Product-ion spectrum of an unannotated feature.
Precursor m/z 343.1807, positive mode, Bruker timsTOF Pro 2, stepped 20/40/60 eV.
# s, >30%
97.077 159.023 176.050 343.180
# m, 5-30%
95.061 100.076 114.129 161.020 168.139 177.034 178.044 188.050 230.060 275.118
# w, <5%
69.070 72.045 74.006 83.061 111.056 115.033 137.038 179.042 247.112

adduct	[M+H]+
neutral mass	342.1726
precursor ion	C15H27N4O3S+
fragments	275.118 C10H19N4O3S+, 230.060 C8H12N3O3S+, 168.139 C10H18NO+, 114.129 C7H16N+, 100.076 C5H10NO+, 97.077 C5H9N2+, 95.061 C5H7N2+
formula	C15H26N4O3S
rdbe	5
groups	amide; sulfonamide; imidazole
smiles	CCN(C(=O)CCNS(=O)(=O)c1cn(C)c(C)n1)C1CCCC1
